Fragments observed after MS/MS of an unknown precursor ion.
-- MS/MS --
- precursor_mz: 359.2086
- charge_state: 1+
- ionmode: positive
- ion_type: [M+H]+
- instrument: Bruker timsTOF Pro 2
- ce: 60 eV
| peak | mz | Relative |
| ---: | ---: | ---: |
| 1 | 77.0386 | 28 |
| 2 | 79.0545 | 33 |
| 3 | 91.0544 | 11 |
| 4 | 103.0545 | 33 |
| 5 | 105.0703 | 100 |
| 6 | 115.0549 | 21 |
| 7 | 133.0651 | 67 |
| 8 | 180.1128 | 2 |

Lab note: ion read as [M+H]+, so M = 359.2086 - 1.0073 = 358.2013 Da.
Within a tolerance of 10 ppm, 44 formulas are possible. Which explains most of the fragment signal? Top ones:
C12H26N10OS +0.4 ppm, 100%
C19H26N4O3 +2.3 ppm, 100%
C17H23FN8 -4.6 ppm, 100%
Both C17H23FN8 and C19H26N4O3 rationalize the MS/MS pattern to the same extent, and the correct formula is C19H26N4O3 (+2.3 ppm, RDBE 9).
Product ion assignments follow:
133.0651 C9H9O+, loss of C10H18N4O2
115.0549 C9H7+, loss of C10H20N4O3
105.0703 C8H9+, loss of C11H18N4O3
103.0545 C8H7+, loss of C11H20N4O3
91.0544 C7H7+, loss of C12H20N4O3; benzyl/tropylium
79.0545 C6H7+, loss of C13H20N4O3
77.0386 C6H5+, loss of C13H22N4O3; phenyl
Conclusion: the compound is c1cccc(C(=O)NCC2CC(c3nn(C)c(=O)n3C)CC2O)c1CC, formula C19H26N4O3.
